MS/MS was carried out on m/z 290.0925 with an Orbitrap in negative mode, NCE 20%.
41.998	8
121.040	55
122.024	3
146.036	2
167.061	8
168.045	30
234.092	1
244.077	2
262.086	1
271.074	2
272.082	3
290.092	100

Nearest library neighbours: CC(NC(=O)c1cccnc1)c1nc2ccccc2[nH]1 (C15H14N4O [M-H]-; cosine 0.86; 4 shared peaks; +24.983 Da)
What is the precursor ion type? [M-H]-
Formula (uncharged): C17H13N3O2
Top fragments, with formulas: 168.045 C11H6NO-, 121.040 C6H5N2O-, 41.998 CNO-
Indicative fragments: 41.998 = cyanate
Compound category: Naphthols and derivatives
Report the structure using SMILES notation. O=C(NN=Cc1c(O)ccc2ccccc12)c1ccncc1
